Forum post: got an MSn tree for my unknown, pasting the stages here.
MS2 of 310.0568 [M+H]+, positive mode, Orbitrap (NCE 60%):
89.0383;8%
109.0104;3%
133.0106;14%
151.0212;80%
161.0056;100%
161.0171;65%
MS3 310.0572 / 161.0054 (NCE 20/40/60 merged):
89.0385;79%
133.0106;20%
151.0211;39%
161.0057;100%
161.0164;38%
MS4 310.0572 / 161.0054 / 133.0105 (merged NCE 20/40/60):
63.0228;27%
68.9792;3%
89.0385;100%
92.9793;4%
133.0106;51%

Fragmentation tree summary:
C14H16NO3S2+, minus C5H11NO2S gives C9H5OS+, minus CO gives C8H5S+
Formula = C14H15NO3S2
Smiles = CS(=O)(=O)C1CCN(C(=O)c2ccc3sccc3c2)C1
